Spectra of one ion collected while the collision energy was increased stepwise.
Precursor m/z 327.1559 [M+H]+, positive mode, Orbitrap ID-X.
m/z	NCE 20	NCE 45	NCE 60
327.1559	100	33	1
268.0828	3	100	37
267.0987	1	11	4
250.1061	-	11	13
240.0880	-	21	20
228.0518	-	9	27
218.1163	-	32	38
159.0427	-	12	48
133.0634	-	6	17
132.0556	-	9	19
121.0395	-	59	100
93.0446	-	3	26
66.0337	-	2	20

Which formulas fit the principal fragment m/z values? 268.0828 C13H10N5O2+; 267.0987 C13H11N6O+; 240.0880 C12H10N5O+; 228.0518 C10H6N5O2+; 159.0427 C8H5N3O+; 133.0634 C7H7N3+; 132.0556 C7H6N3+; 93.0446 C5H5N2+. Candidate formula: C16H18N6O2. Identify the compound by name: 2-[7-(3-CYCLOPROPYL-1,2,4-OXADIAZOL-5-YL)-[1,2,4]TRIAZOLO[4,3-A]PYRIDIN-3-YL]-N-(PROPAN-2-YL)ACETAMIDE. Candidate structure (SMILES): CC(C)NC(=O)Cc1nnc2cc(-c3nc(C4CC4)no3)ccn12.
